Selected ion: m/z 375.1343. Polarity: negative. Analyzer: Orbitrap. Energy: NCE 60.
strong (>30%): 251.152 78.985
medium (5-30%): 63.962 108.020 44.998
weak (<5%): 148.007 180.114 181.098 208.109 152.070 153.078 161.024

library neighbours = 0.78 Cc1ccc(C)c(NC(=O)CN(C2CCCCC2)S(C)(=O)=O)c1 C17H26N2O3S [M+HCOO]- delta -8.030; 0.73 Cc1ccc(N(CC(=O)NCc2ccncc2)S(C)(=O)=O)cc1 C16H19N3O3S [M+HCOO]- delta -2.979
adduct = [M+HCOO]-
candidate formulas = C13H22N4O4S (-0.2 ppm), C16H18F4N2O (+1.7 ppm), C10H20F2N4O6 (+3.0 ppm); 28 CHNOPSFCl formulas within 5 ppm
formula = C13H22N4O4S
fragments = 251.152 C12H19N4O2-, 148.007 C4H6NO3S-, 108.020 C4H2N3O-, 78.985 CH3O2S-, 63.962 O2S-
smiles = CN(CC(=O)Nc1cnn(CC2CCOCC2)c1)S(C)(=O)=O
